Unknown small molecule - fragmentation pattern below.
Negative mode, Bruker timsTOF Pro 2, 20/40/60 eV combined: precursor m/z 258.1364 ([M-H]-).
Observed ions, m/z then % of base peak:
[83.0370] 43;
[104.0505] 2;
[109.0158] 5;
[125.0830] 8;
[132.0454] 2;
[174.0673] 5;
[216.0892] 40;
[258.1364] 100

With [M-H]- as the ion type, we get M = 258.1364 + 1.0073 = 259.1437.
Within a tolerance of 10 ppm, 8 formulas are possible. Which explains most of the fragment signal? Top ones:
C13H17N5O +1.4 ppm, 52%
C10H18FN5O2 -3.0 ppm, 6%
C13H25NS2 +3.2 ppm, 39%
C11H22N3O2P -5.0 ppm, 2%
C8H17F4N5 +6.4 ppm, 0%
m/z 132.0454 fits C13H17N5O (as C8H6NO-) and rules out C13H25NS2.
With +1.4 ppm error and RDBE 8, C13H17N5O fits the fragments better than the alternatives.
Peak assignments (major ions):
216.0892 C10H10N5O-, loss of propene (C3H6)
125.0830 C5H9N4-, loss of C8H7NO
109.0158 C3HN4O-, loss of C10H15N
83.0370 C2H3N4-, loss of C11H13NO
Interpreted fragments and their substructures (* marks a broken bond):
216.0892 *n1ncnc1NC(=O)CCc1ccncc1
125.0830 *Nc1ncnn1C(C)C
109.0158 *C(=O)Nc1ncnn1*
83.0370 *Nc1ncnn1*
Pretty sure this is CC(C)n1ncnc1NC(=O)CCc1ccncc1 - formula checks out as C13H17N5O.
